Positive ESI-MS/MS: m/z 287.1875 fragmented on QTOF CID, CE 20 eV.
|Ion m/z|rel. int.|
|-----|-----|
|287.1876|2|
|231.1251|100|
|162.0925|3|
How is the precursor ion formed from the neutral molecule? [M+H]+
Candidate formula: C16H22N4O
List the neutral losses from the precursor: C4H8 (butene) to 231.1251
Annotated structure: CCN(C(=O)c1ncn(C(C)(C)C)n1)c1ccccc1C
